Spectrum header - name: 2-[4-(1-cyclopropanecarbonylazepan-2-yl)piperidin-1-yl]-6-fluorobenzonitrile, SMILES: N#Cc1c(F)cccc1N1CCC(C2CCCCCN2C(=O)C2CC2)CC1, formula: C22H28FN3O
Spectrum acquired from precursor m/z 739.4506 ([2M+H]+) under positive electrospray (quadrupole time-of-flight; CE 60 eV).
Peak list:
	{86.0601, 31}
	{137.1345, 62}
	{302.2021, 999}
